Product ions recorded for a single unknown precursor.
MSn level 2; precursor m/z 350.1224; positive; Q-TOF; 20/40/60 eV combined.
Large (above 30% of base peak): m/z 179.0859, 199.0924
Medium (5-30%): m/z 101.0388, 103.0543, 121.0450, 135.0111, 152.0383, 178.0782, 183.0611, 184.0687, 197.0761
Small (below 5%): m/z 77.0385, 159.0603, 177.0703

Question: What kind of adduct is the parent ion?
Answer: [M+H]+
Question: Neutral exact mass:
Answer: 349.1148
Question: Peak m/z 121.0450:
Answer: C8H6F+
Question: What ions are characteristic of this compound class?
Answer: 77.0385 = phenyl
Question: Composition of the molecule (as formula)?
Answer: C18H20FNO3S
Question: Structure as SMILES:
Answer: CS(=O)(=O)CCC(=O)NC(Cc1ccccc1)c1ccccc1F
